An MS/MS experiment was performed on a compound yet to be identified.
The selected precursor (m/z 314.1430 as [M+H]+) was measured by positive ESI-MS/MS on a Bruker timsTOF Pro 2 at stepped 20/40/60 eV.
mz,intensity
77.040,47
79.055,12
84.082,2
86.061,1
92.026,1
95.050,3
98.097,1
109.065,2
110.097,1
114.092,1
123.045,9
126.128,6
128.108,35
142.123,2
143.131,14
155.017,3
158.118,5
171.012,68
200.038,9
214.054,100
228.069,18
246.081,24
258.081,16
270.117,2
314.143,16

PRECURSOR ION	C15H24NO4S+
FRAGMENTS	246.081 C10H16NO4S+; 214.054 C9H12NO3S+; 171.012 C7H7O3S+; 128.108 C7H14NO+; 77.040 C6H5+
FORMULA	C15H23NO4S
RDBE	5
SMILES	COc1ccccc1S(=O)(=O)N1CCCOC(C(C)C)C1
